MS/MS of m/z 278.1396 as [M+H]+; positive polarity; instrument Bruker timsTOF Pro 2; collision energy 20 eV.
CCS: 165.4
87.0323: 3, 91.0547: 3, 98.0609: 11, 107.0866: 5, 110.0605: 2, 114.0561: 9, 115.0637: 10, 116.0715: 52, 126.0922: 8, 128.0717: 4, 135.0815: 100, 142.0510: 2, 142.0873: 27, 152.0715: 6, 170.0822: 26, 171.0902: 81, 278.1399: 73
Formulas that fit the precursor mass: C15H19NO4 (+3.3 ppm), C10H19F4NO3 (+8.0 ppm), C10H17F2N5O2 (-9.8 ppm); 17 CHNOPSFCl formulas within 10 ppm
Deduce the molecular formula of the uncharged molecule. C15H19NO4
Q: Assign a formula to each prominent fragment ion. 171.0902 C8H13NO3+, 135.0815 C9H11O+, 116.0715 C5H10NO2+
What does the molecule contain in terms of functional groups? carboxylic acid, amide, benzene ring, pyrrolidine
What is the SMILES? Cc1ccc(OC(C)C(=O)N2CCC(C(=O)O)C2)cc1
